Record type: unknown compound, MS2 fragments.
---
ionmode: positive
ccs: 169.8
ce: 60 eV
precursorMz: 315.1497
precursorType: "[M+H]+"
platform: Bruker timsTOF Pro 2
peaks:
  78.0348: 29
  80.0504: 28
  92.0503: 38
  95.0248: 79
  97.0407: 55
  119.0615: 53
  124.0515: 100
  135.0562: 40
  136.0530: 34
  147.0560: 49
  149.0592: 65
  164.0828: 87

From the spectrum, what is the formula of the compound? C13H22N4O3S
Functional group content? aniline nitrogen, sulfonamide, pyrrolidine
Predicted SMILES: CCNS(=O)(=O)C1CCN(c2nccnc2OC(C)C)C1
